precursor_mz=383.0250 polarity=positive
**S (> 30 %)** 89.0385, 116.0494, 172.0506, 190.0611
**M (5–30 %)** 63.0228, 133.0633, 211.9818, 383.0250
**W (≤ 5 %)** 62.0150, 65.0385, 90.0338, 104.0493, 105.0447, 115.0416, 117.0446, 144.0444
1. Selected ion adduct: [M+H]+
2. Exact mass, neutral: 382.0178
3. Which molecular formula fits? C16H11BrN6O
4. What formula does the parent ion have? C16H12BrN6O+
5. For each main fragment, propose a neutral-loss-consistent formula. 211.9818 C7H7BrN3+; 172.0506 C9H6N3O+; 133.0633 C7H7N3+; 63.0228 C5H3+
6. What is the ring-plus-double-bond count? 14
7. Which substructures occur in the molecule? amide, benzene ring, pyridine, pyrazole, aryl bromide
8. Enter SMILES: c1(C(=O)Nc2n[nH]c3cc(Br)ccc23)cc(-c2cccnc2)n[nH]1
9. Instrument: Orbitrap ID-X, MSn scans merged into one pseudo-MS2
10. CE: NCE 20/30/40/60 merged
